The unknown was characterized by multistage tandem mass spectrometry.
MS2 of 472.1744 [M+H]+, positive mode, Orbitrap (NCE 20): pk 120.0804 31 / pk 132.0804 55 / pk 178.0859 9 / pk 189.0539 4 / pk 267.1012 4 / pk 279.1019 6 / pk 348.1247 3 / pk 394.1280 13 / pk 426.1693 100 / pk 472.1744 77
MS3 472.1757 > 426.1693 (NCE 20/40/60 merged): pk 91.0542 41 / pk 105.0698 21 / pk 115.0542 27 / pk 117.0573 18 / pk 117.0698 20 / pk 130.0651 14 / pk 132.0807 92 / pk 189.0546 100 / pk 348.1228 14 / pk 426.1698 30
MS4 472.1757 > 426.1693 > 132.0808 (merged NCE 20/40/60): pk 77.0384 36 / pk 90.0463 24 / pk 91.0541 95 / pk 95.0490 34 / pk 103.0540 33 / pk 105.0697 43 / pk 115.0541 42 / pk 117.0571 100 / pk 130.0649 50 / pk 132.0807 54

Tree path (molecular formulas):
C28H26NO6+ -(CH2O2)-> C27H24NO4+ -(C18H14O4)-> C9H10N+
1. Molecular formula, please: C28H25NO6
2. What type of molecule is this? Amino acids, peptides, and analogues
3. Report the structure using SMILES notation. Cc1c(Cc2ccccc2)c(=O)oc2cc(OCC(=O)NC(Cc3ccccc3)C(=O)O)ccc12
